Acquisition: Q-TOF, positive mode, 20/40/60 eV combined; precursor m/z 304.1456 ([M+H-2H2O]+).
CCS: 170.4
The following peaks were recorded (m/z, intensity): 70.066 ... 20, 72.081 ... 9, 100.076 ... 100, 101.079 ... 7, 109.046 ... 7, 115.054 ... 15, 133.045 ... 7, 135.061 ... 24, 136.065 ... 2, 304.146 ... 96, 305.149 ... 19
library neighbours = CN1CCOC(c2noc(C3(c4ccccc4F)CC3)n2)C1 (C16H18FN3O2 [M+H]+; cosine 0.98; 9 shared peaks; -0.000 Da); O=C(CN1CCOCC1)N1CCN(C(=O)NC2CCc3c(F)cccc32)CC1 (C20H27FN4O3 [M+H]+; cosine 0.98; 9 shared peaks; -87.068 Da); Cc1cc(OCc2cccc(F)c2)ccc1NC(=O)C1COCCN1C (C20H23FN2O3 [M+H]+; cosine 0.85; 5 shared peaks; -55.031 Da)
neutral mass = 339.1583
formula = C19H21N3O3
fragments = 100.076 C5H10NO+, 72.081 C4H10N+, 70.066 C4H8N+
smiles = CC(=O)N1CCC(C(=O)Nc2cnccc2Oc2ccccc2)CC1
name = 1-acetyl-N-(4-phenoxypyridin-3-yl)piperidine-4-carboxamide
